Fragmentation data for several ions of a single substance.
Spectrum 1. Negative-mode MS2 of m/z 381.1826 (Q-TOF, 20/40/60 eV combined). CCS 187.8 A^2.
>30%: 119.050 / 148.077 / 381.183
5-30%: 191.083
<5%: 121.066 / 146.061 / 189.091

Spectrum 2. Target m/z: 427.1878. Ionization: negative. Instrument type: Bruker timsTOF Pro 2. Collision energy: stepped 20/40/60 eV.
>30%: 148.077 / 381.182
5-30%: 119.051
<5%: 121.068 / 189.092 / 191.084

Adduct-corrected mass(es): 382.1899 from 381.1826 as [M-H]-, 382.1896 from 427.1878 as [M+HCOO]-.
{"formula": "C22H26N2O4", "fragments": "from the [M+HCOO]- precursor, 381.182 C22H25N2O4-, 189.092 C12H13O2-, 148.077 C9H10NO-, 119.051 C8H7O-", "smiles": "O1CCOc2cc(C(NC(=O)N3CCc4ccc(O)cc4C3)C(C)C)ccc21"}
